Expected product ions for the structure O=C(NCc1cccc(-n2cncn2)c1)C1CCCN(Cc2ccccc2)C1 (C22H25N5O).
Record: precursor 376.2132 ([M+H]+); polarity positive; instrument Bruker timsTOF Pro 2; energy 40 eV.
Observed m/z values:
**major (> 30 %)** 91.0545 [C7H7+],174.1285 [C12H16N+],202.1233 [C13H16NO+]
**moderate (5–30 %)** 158.0720 [C9H8N3+],376.2137 [C22H26N5O+],134.0968 [C9H12N+]
